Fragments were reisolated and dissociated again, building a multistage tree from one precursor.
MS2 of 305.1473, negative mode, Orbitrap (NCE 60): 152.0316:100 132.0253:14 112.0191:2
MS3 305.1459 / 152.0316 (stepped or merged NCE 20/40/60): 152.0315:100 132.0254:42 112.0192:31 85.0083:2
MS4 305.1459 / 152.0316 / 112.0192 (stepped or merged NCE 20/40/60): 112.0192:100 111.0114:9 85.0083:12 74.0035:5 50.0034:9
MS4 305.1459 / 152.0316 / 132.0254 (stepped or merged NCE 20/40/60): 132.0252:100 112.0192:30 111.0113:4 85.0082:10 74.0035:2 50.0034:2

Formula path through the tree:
C17H19F2N2O-, minus C9H15NO gives C8H4F2N-, minus F2H2 gives C8H2N-
C17H19F2N2O-, minus C9H15NO gives C8H4F2N-, minus FH gives C8H3FN-
adduct	[M-H]-
formula	C17H20F2N2O
smiles	CC1(C)CCC(NC(=O)c2cc3c(F)cc(F)cc3[nH]2)CC1
